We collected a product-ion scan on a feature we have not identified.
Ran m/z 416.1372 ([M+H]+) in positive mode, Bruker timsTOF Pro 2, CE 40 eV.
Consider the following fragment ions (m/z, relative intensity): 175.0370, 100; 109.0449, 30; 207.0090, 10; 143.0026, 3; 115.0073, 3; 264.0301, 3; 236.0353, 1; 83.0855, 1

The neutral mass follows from [M+H]+ as 416.1372 - 1.0073 = 415.1299 Da.
Of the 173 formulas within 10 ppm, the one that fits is C17H20F3N5O2S (+2.3 ppm, RDBE 9).
Explained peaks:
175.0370 C8H6F3O+, loss of C9H15N5OS
143.0026 C3H3N4OS+, loss of C14H18F3NO
115.0073 C2H3N4S+, loss of C15H18F3NO2
Fragment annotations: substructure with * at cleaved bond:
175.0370 *Cc1ccccc1OC(F)(F)F
143.0026 *C(=O)CSc1nnnn1*
115.0073 *CSc1nnnn1*
Conclusion: 2-[(1-cyclohexyl-1H-1,2,3,4-tetrazol-5-yl)sulfanyl]-N-{[2-(trifluoromethoxy)phenyl]methyl}acetamide, C17H20F3N5O2S, O=C(CSc1nnnn1C1CCCCC1)NCc1ccccc1OC(F)(F)F.
